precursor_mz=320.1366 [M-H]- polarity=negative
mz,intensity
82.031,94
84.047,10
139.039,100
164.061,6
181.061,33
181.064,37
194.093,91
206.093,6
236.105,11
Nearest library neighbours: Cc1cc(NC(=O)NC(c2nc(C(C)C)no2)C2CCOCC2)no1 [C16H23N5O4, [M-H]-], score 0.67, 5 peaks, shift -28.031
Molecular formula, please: C14H19N5O4
Best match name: 1-[(3-methyl-1,2,4-oxadiazol-5-yl)(oxan-4-yl)methyl]-3-(5-methyl-1,2-oxazol-3-yl)urea
Which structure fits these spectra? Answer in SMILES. Cc1noc(C(NC(=O)Nc2cc(C)on2)C2CCOCC2)n1
Instrument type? Bruker timsTOF Pro 2
CE: 40 eV
CCS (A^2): 181.8
